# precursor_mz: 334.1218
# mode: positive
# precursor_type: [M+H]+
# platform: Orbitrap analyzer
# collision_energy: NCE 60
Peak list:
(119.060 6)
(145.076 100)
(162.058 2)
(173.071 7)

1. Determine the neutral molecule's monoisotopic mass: 333.1147
2. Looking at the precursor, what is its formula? C16H20N3O3S+
3. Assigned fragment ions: 173.071 C10H9N2O+; 145.076 C9H9N2+; 119.060 C7H7N2+
4. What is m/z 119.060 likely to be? C7H7N2+
5. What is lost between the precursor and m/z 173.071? C6H11NO2S
6. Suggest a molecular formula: C16H19N3O3S
7. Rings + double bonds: 9
8. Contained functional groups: amide; sulfone; pyridine; pyrrolidine; imidazole
9. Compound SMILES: Cc1cccn2cc(CC(=O)N3CC4CS(=O)(=O)CC4C3)nc12
